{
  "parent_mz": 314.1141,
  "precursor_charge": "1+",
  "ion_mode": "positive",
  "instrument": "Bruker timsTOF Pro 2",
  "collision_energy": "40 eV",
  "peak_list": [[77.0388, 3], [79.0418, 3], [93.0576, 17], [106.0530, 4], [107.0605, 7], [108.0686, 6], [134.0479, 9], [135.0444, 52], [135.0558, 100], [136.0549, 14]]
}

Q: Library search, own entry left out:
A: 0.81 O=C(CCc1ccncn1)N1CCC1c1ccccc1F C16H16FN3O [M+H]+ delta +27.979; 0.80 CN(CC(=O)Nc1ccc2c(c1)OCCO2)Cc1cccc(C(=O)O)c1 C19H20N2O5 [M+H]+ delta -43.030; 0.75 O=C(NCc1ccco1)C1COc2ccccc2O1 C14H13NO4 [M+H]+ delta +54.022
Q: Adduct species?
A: [M+H]+
Q: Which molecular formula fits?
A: C16H15N3O4
Q: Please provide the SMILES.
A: O=C(NCc1ccncc1)C(=O)NCc1ccc2c(c1)OCO2
